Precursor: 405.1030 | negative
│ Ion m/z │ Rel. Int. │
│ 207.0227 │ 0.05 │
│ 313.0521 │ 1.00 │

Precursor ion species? [M-H]-. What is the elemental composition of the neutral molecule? C21H18N4O3S. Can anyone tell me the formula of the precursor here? C21H17N4O3S-. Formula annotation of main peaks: 207.0227 C9H7N2O2S-. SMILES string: O=S(=O)(Nc1ccc(OCc2ccncc2)cc1)c1cnn(-c2ccccc2)c1. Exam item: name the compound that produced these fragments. 1-phenyl-N-{4-[(pyridin-4-yl)methoxy]phenyl}-1H-pyrazole-4-sulfonamide. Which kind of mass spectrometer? Orbitrap ID-X. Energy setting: 20% (normalized).
